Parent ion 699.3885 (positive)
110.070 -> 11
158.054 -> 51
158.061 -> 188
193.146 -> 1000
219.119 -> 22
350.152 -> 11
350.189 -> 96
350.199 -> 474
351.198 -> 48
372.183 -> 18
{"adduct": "[2M+H]+", "formula": "C20H23N5O", "smiles": "Cc1ccc(NC2CCN(C(=O)c3c(C)[nH]c4ccccc34)CC2)nn1", "instrument": "Bruker timsTOF Pro 2", "collision_energy": "40 eV", "ccs": "263.1"}
